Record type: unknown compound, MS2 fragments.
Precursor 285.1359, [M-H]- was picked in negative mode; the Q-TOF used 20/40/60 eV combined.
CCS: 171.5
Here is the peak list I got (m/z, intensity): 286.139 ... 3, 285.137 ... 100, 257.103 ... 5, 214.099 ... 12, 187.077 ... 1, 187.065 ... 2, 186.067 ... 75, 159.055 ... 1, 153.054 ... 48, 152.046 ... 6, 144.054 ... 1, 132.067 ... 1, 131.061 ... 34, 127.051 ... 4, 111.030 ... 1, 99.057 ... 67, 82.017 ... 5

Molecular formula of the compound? C15H18N4O2. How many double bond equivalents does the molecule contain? 9. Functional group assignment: amide, pyridine. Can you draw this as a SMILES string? C(C)NC(=O)Cc1nc(C2(c3ccncc3)CCC2)no1. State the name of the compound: N-ethyl-2-{3-[1-(pyridin-4-yl)cyclobutyl]-1,2,4-oxadiazol-5-yl}acetamide.
